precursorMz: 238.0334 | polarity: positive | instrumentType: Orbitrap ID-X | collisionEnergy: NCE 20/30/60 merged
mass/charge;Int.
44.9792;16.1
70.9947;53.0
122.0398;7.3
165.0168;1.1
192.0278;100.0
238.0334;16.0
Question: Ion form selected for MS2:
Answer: [M+H]+
Question: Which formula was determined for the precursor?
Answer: C11H9FNO2S+
Question: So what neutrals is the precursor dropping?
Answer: CH2O2 (formic acid (or H2O + CO)) to 192.0278
Question: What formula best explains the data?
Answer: C11H8FNO2S
Question: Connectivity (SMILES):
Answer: O=C(O)Cc1csc(-c2ccc(F)cc2)n1
